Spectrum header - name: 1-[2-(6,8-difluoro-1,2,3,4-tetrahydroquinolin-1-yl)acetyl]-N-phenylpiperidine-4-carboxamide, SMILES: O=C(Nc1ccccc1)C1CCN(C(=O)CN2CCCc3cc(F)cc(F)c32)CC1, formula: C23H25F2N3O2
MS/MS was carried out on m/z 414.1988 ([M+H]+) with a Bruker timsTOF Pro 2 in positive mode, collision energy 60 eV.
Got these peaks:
strong, 30-100%: 182.0783 | medium, 5-30%: 127.0363, 153.0396, 154.0472, 162.0723, 166.0473, 167.0549 | weak, 0-5%: 140.0313, 142.0470
Collision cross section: 193.4
